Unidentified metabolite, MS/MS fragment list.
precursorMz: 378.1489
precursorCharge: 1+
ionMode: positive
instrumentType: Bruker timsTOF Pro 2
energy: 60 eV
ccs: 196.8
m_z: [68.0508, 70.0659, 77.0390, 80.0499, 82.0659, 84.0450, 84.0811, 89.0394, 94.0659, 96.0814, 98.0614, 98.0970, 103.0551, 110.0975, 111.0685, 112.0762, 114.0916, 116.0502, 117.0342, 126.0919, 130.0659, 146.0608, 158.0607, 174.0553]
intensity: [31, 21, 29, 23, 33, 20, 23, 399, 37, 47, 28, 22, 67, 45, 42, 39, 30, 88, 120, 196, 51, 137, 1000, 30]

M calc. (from [M+H]+): 378.1489 - 1.0073 = 377.1416 Da
Filtering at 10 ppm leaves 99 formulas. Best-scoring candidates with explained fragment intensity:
C26H19NO2 +0.1 ppm, 98%
C18H20F5NO2 +0.5 ppm, 98%
C16H17F2N7O2 +1.2 ppm, 98%
C18H23N3O4S +1.8 ppm, 98%
On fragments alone C18H23N3O4S and C26H19NO2 are a draw. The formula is C18H23N3O4S (+1.8 ppm, RDBE 9).
So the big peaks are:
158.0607 C10H8NO+, loss of C8H16N2O3S
146.0608 C9H8NO+, loss of C9H16N2O3S
130.0659 C9H8N+, loss of C9H16N2O4S
126.0919 C7H12NO+, loss of C11H12N2O3S
116.0502 C8H6N+, loss of C10H18N2O4S
110.0975 C7H12N+, loss of C11H12N2O4S
96.0814 C6H10N+, loss of C12H14N2O4S
The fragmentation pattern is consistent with Cc1nc(-c2ccc(S(=O)(=O)NCC3CN(C4CC4)CCO3)cc2)co1, formula C18H23N3O4S.
Exact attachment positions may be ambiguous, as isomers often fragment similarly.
